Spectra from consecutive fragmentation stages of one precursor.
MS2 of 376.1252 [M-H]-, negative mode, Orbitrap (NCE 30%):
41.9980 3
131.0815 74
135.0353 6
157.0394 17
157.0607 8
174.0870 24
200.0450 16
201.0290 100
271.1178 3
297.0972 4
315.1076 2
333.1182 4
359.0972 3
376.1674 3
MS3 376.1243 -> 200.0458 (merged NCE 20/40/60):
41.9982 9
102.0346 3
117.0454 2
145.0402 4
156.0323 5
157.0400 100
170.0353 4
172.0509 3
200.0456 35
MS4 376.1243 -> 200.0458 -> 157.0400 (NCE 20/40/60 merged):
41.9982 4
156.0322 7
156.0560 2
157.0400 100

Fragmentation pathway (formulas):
C16H18N5O6- -(C6H12N2O4)-> C10H6N3O2- -(CHNO)-> C9H5N2O-
1. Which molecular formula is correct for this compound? C16H19N5O6
2. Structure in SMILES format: NC(=O)NCCCC(NC(=O)Cn1c(=O)[nH]c2ccccc2c1=O)C(=O)O
